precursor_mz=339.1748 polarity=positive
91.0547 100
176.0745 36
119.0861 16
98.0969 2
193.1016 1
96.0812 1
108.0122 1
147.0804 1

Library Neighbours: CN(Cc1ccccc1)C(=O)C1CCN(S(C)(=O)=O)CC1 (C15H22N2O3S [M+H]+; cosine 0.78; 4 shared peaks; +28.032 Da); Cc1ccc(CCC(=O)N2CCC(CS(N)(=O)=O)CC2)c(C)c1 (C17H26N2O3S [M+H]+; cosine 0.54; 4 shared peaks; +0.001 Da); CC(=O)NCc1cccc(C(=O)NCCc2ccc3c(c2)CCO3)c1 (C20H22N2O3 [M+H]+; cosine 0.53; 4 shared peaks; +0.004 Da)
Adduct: [M+H]+
Formula: C17H26N2O3S
Precursor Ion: C17H27N2O3S+
Smiles: S(C)(=O)(=O)N1CCC(CNC(=O)C(C)Cc2ccccc2)CC1
Instrument: Bruker timsTOF Pro 2
Collision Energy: 40 eV
Ccs: 174.5
